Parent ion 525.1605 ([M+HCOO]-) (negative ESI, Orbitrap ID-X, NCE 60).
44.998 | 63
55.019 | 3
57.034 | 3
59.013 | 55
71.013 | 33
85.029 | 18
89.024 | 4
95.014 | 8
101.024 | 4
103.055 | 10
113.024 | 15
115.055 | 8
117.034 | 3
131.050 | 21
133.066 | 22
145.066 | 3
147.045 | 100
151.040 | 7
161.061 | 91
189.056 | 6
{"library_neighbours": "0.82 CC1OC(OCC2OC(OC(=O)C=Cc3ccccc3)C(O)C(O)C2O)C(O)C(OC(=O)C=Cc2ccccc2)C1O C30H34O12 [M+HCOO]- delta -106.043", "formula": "C23H28O11", "precursor_ion": "C24H29O13-", "fragments": "161.061 C10H9O2-, 147.045 C9H7O2-, 44.998 CHO2-", "class": "Fatty Acyls / Fatty acyl glycosides", "smiles": "COC(=O)C1=CC(O)C(O)C(OC2OC(CO)C(O)C(O)C2OC(=O)C=Cc2ccccc2)C1"}
